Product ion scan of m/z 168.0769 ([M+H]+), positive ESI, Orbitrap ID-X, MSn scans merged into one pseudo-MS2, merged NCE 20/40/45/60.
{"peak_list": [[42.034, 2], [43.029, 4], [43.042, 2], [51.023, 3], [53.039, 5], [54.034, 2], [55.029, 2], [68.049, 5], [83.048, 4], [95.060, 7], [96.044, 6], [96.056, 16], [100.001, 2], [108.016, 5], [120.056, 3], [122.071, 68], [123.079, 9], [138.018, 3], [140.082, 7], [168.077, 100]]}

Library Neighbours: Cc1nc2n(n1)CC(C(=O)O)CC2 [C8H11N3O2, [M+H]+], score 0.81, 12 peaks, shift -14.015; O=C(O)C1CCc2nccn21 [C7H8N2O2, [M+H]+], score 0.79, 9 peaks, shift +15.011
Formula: C7H9N3O2
Fragments: 140.082 C6H10N3O+, 123.079 C6H9N3+, 122.071 C6H8N3+, 96.056 C4H6N3+, 95.060 C5H7N2+
Smiles: O=C(O)C1CCCc2ncnn21
